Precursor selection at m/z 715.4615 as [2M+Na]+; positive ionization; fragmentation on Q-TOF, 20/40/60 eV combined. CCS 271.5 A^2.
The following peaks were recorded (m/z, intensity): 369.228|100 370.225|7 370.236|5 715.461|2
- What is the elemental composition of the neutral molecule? C19H30N4O2
